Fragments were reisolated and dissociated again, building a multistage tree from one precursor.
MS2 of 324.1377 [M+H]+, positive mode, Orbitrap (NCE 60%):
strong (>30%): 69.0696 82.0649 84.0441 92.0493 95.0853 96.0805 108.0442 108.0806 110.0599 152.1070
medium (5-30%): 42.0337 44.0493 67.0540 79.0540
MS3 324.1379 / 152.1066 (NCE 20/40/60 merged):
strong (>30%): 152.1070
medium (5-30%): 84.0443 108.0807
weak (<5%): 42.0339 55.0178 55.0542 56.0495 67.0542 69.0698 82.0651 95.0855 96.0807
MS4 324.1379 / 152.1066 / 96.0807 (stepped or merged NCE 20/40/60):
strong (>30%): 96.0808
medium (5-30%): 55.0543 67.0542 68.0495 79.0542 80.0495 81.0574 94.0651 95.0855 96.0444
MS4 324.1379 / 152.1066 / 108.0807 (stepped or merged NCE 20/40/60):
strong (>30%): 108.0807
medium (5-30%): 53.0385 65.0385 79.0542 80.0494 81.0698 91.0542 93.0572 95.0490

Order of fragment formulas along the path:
C15H22N3O3S+, minus C6H8N2O2S gives C9H14NO+, minus C3H4O gives C6H10N+
C15H22N3O3S+, minus C6H8N2O2S gives C9H14NO+, minus C2H4O gives C7H10N+
Deduce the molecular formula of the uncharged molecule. C15H21N3O3S. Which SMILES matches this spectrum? O=C(NS(=O)(=O)Cc1ccccn1)C1CC1C1CCNCC1.
